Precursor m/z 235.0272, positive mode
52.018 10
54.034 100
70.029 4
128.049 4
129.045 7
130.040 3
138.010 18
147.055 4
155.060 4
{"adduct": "[M+H]+", "candidate_formulas": "C11H7ClN2O2 (+1.4 ppm), C6H12F2O3S2 (+1.4 ppm), C10H7N2O3P (+2.1 ppm), C8H8ClFN2O3 (-3.5 ppm), C9H3FN4O3 (+4.3 ppm); 11 CHNOPSFCl formulas within 5 ppm", "formula": "C11H7ClN2O2", "fragments": "155.060 C10H7N2+", "smiles": "O=C(O)c1cnc(-c2ccccc2Cl)nc1", "name": "2-(2-CHLOROPHENYL)PYRIMIDINE-5-CARBOXYLIC ACID", "instrument": "Orbitrap ID-X", "collision_energy": "NCE 60"}
